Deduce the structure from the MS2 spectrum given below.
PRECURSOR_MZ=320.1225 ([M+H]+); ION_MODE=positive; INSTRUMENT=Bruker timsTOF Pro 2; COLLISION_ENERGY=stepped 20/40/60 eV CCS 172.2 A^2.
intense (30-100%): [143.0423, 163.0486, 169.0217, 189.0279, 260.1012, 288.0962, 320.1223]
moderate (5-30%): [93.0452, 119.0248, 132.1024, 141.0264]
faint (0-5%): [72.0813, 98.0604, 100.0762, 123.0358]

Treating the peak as [M+H]+ leaves a neutral of 320.1225 - 1.0073 = 319.1152 Da.
formula_candidates=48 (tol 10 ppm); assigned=C13H16F3N3O3; error=+2.7 ppm; rdbe=6
Assigned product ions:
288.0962 C12H13F3N3O2+, loss of methanol (CH4O)
260.1012 C11H13F3N3O+, loss of C2H4O2
189.0279 C7H4F3N2O+, loss of C6H13NO2
163.0486 C6H6F3N2+, loss of C7H11NO3
132.1024 C6H14NO2+, loss of C7H3F3N2O
The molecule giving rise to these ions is COC(=O)C(C)(C)CNC(=O)Nc1ccc(C(F)(F)F)nc1 (C13H16F3N3O3).
